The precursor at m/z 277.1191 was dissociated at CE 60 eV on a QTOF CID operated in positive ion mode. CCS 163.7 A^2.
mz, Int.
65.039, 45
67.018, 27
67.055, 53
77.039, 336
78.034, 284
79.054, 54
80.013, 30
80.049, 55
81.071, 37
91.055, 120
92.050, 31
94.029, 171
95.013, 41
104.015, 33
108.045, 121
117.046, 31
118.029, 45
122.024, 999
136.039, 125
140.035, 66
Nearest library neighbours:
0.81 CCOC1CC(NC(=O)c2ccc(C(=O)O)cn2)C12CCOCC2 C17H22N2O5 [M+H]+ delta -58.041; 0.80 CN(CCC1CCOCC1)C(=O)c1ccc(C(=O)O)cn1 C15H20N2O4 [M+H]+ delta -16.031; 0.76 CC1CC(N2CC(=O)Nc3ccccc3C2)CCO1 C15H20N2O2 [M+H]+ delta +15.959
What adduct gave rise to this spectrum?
[M+H]+
Q: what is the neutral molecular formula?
C14H16N2O4
Can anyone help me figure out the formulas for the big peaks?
122.024 C6H4NO2+, 108.045 C6H6NO+, 94.029 C5H4NO+, 91.055 C7H7+, 80.049 C5H6N+, 79.054 C6H7+, 78.034 C5H4N+, 77.039 C6H5+
Molecular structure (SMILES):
O=C(O)c1ccc(C(=O)NC2COC3(CCC3)C2)nc1
